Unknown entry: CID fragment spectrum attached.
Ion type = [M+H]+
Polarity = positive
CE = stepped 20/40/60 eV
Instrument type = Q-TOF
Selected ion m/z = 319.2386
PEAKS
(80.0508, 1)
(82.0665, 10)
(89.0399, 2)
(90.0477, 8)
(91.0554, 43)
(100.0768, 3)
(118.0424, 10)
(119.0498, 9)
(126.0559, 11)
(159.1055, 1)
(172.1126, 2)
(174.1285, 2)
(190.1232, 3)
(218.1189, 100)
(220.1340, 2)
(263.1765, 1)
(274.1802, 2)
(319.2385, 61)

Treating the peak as [M+H]+ leaves a neutral of 319.2386 - 1.0073 = 318.2313 Da.
Accurate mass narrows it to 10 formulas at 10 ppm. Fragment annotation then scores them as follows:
C12H30N8S -0.3 ppm, 55%
C19H30N2O2 +1.9 ppm, 100%
C14H31ClN6 +4.6 ppm, 69%
C12H27FN8O +6.7 ppm, 93%
C17H29F3N2 +9.6 ppm, 55%
Best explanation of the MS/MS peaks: C19H30N2O2 (+1.9 ppm, RDBE 6).
Annotated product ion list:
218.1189 C13H16NO2+, loss of C6H15N
126.0559 C6H8NO2+, loss of C13H23N
119.0498 C8H7O+, loss of C11H24N2O
118.0424 C8H6O+, loss of C11H25N2O
91.0554 C7H7+, loss of C12H24N2O2; benzyl/tropylium
90.0477 C7H6+, loss of C12H25N2O2
82.0665 C5H8N+, loss of C14H23NO2
Fragment-to-structure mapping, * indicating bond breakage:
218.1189 *Cc1ccc(C(=O)N2CCCC2CO*)cc1
126.0559 *OCC1CCCN1C(*)=O
119.0498 *Cc1ccc(C(*)=O)cc1
118.0424 *Cc1ccc(C(*)=O)cc1
It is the C19H30N2O2 compound drawn as CN(C)Cc1ccc(C(=O)N2CCCC2COC(C)(C)C)cc1.
